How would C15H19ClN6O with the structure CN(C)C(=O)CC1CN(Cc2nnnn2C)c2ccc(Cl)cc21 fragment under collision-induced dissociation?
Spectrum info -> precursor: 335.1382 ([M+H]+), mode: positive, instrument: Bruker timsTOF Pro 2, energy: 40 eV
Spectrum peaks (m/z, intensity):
# m/e	Relative intensity
166.042	100
178.042	54
164.027	31
251.095	28
208.053	15
72.045	13
206.037	12
143.074	10
131.073	5
170.060	4
152.027	3
180.059	3
Ion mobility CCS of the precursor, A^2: 173.5
